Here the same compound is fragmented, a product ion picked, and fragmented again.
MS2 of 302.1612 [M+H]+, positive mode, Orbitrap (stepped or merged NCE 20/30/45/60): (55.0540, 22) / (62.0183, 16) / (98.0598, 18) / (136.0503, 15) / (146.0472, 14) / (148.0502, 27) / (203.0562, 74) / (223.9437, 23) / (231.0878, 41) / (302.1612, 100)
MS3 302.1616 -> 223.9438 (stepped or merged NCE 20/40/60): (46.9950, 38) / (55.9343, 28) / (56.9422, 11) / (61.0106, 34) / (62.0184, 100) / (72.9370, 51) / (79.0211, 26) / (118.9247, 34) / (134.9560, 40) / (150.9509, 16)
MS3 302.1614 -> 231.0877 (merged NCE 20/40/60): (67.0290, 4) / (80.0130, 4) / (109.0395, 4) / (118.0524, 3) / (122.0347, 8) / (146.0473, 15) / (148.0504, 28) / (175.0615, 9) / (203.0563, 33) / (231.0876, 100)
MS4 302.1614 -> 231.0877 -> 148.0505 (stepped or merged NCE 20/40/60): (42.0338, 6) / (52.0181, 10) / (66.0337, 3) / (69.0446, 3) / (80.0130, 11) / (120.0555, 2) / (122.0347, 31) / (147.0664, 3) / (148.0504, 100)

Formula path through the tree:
C15H20N5O2+ -(C4H9N)-> C11H11N4O2+ -(C4H5NO)-> C7H6N3O+
Give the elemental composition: C15H19N5O2
Which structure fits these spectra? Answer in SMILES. CCOc1ccc(-n2ncc(C(=O)N3CCCC3)c2C)nn1
